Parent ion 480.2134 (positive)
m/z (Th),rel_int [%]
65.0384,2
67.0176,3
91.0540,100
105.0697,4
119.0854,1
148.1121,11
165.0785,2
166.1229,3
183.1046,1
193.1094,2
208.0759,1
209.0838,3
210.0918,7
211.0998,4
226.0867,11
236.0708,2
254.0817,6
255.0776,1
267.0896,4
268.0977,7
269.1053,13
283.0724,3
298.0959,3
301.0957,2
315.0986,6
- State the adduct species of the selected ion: [M+H]+
- Which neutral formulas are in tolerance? C26H29N3O6 (+1.0 ppm), C25H34ClNO6 (-2.8 ppm), C17H35ClFN3O9 (+3.2 ppm); 112 CHNOPSFCl formulas within 5 ppm
- Provide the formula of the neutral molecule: C26H29N3O6
- Annotated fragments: 315.0986 C16H15N2O5+; 268.0977 C16H14NO3+; 254.0817 C15H12NO3+; 226.0867 C14H12NO2+; 210.0918 C14H12NO+; 148.1121 C10H14N+; 105.0697 C8H9+; 91.0540 C7H7+
- Instrument: Orbitrap ID-X
- CE: NCE 60%
